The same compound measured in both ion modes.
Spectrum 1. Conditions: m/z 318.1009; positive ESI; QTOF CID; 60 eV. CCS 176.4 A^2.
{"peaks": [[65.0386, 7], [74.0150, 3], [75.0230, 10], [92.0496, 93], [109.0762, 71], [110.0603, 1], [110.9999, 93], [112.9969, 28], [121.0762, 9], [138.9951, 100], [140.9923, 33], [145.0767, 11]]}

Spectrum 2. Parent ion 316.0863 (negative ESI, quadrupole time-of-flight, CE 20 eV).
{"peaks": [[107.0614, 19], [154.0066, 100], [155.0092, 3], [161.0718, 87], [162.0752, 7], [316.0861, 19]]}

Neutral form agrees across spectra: 317.0936 from 318.1009 as [M+H]+, 317.0936 from 316.0863 as [M-H]-.
Formula: C16H16ClN3O2
Fragments: from the [M+H]+ precursor, 145.0767 C9H9N2+; 138.9951 C7H4ClO+; 110.9999 C6H4Cl+; 109.0762 C6H9N2+; 92.0496 C6H6N+
Smiles: N(C(=O)CCNC(=O)c1ccc(Cl)cc1)c1ccc(C)cn1
